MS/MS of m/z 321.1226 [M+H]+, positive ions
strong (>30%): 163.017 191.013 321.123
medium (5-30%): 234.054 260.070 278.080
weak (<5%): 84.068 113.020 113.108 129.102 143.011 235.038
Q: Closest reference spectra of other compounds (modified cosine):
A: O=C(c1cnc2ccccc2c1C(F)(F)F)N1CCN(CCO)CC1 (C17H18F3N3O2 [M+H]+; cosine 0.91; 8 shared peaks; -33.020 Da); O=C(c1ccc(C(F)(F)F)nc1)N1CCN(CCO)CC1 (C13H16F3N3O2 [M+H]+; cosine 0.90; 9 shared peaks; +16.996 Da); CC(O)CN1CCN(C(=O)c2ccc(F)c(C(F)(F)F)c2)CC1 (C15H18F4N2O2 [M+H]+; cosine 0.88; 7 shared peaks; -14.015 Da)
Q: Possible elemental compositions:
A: C14H16F4N2O2 (+1.7 ppm), C12H21N2O6P (+5.0 ppm), C10H21N6O2PS (-9.7 ppm); 57 CHNOPSFCl formulas within 10 ppm
Q: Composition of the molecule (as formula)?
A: C14H16F4N2O2
Q: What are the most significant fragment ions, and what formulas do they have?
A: 278.080 C12H12F4NO2+; 260.070 C12H10F4NO+; 234.054 C10H8F4NO+
Q: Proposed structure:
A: Fc1ccc(C(=O)N2CCN(CCO)CC2)cc1C(F)(F)F
Q: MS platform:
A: Bruker timsTOF Pro 2
Q: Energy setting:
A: stepped 20/40/60 eV
Q: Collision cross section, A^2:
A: 174.8
